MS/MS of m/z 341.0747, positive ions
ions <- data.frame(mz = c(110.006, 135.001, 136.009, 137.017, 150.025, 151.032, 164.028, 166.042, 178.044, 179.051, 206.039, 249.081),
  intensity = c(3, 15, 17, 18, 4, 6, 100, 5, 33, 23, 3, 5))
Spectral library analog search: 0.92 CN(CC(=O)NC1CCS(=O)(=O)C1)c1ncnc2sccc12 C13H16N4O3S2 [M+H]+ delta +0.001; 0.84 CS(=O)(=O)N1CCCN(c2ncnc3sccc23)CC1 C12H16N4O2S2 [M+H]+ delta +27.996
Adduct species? [M+H]+
Possible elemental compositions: C13H16N4O3S2 (+3.1 ppm), C10H20ClF2O6P (+5.9 ppm), C22H13O2P (+6.2 ppm), C14H14F5O2P (+6.7 ppm), C12H15F3N2O4S (-8.9 ppm); 116 CHNOPSFCl formulas within 10 ppm
Give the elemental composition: C13H16N4O3S2
Annotated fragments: 178.044 C8H8N3S+, 164.028 C7H6N3S+, 137.017 C6H5N2S+
What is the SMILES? c1nc(N(C)CC(=O)NC2CCS(=O)(=O)C2)c2sccc2n1
What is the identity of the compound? N-(1,1-dioxo-1lambda6-thiolan-3-yl)-2-[methyl({thieno[3,2-d]pyrimidin-4-yl})amino]acetamide
Instrument: Bruker timsTOF Pro 2
Energy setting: 60 eV
